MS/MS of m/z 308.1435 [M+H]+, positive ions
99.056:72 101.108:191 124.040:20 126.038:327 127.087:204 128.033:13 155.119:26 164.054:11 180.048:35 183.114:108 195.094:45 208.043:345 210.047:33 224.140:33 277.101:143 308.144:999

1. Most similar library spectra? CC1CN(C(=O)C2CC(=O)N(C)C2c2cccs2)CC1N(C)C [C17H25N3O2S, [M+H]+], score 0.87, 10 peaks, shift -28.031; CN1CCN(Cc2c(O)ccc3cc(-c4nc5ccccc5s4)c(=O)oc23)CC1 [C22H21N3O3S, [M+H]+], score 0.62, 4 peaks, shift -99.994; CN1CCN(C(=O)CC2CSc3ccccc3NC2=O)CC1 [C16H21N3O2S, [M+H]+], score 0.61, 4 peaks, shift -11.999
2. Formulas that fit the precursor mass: C15H21N3O2S (+2.5 ppm), C14H26ClNO2S (-3.4 ppm), C8H21F3N5O2P (-7.4 ppm); 31 CHNOPSFCl formulas within 10 ppm
3. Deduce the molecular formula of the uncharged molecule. C15H21N3O2S
4. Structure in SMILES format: CN(C(=O)C1CC(=O)N(C)C1c1cccs1)C1CCNC1
5. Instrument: Bruker timsTOF Pro 2
6. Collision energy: 20 eV
7. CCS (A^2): 177.6
